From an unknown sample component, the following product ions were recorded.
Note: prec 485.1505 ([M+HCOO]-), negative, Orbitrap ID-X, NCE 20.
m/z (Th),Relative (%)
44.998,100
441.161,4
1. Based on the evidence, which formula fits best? C22H24N4O4S
2. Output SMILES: O=C1CCCCN1C1CCN(S(=O)(=O)c2cnc3onc(-c4ccccc4)c3c2)CC1
